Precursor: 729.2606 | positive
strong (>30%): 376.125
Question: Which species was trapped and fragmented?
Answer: [2M+Na]+
Question: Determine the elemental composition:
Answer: C17H18F3N3O2
Question: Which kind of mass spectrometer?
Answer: Bruker timsTOF Pro 2
Question: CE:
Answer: 60 eV
Question: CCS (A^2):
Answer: 249.3
